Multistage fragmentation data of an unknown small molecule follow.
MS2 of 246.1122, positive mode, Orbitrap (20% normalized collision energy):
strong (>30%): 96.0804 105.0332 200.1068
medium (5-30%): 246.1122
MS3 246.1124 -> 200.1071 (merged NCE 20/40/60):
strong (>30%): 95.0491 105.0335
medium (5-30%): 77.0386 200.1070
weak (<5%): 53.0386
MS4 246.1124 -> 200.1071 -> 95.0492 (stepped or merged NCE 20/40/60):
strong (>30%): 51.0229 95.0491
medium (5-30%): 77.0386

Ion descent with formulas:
C14H16NO3+ -(CH2O2)-> C13H14NO+ -(C7H7N)-> C6H7O+
Adduct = [M+H]+
Formula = C14H15NO3
Smiles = O=C(O)C1C2CCC(C2)N1C(=O)c1ccccc1
